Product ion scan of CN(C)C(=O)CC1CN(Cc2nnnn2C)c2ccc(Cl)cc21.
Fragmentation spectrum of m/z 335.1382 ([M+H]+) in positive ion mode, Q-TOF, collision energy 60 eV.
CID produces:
72.0453 22
101.0389 6
115.0551 18
117.0581 14
128.0501 22
129.0573 13
130.0650 15
131.0735 61
142.0664 10
143.0736 90
152.0252 8
162.0114 6
164.0268 100
166.0422 48
177.0346 17
178.0424 85
Ion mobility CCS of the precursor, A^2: 173.5
